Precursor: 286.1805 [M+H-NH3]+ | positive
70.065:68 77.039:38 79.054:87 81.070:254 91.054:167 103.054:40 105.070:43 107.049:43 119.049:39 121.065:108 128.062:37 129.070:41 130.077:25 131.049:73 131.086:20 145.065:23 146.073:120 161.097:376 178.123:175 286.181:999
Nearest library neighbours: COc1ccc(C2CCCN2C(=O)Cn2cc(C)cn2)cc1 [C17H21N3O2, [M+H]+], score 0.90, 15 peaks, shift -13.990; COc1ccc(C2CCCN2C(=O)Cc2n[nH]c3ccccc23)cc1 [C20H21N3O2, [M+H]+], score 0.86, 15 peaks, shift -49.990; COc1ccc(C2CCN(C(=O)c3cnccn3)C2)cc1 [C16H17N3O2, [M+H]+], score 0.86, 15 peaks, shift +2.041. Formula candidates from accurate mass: C11H26N8S (-1.1 ppm), C18H26N2O2 (+1.1 ppm), C8H24F2N8O2 (+2.5 ppm), C13H26F4N2O (+5.4 ppm), C11H23FN8O (+6.2 ppm); 10 CHNOPSFCl formulas within 10 ppm. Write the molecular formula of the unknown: C18H26N2O2. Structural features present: amide; methoxy; primary amine; benzene ring; pyrrolidine. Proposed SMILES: COc1ccccc1C1CCCN1C(=O)C1CCCC(N)C1. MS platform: Bruker timsTOF Pro 2. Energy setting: 20/40/60 eV combined. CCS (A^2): 163.1.
